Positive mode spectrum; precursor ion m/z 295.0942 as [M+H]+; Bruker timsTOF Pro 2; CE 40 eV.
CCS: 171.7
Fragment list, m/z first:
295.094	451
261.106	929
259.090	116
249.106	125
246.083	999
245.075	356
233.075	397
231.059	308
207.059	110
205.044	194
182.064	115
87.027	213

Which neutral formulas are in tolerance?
C16H13F3O2 (+0.5 ppm), C14H18N2OS2 (+3.0 ppm), C10H18ClF3O4 (+8.0 ppm), C7H15FN8S2 (+8.2 ppm); 50 CHNOPSFCl formulas within 10 ppm
Give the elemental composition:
C14H18N2OS2
double_bond_equivalents:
7
Write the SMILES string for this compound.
CC(C)(C)c1cc2c(=O)[nH]c(C3CCCS3)nc2s1
